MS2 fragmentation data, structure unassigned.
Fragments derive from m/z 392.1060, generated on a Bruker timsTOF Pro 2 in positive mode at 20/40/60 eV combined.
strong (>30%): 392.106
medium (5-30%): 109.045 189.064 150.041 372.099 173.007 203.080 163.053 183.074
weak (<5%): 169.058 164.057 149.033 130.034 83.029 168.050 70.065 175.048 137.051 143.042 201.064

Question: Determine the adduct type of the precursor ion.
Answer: [M+H]+
Question: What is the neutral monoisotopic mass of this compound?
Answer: 391.0978
Question: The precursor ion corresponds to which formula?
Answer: C16H18F4N3O2S+
Question: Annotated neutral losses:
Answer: FH (hydrogen fluoride) to 372.099
Question: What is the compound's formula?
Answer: C16H17F4N3O2S
Question: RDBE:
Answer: 8
Question: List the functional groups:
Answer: sulfonamide, benzene ring, imidazole, trifluoromethyl, aryl fluoride
Question: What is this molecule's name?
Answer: 3-fluoro-4-methyl-N-{[2-(trifluoromethyl)-5H,6H,7H,8H-imidazo[1,2-a]pyridin-6-yl]methyl}benzene-1-sulfonamide
Question: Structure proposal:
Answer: Cc1ccc(S(=O)(=O)NCC2CCc3nc(C(F)(F)F)cn3C2)cc1F
